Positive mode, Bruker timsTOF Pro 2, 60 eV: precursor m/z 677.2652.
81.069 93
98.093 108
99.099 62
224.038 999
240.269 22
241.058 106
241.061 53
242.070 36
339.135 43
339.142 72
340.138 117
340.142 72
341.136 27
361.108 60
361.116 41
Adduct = [2M+H]+
Formula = C16H22N2O4S
Fragments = 224.038 C10H10NO3S+, 81.069 C6H9+
Name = 3-(1,1-dioxo-1lambda6,2-thiazolidin-2-yl)-N-[1-(oxolan-2-yl)ethyl]benzamide
Smiles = C1CCC(C(C)NC(=O)c2cccc(N3CCCS3(=O)=O)c2)O1
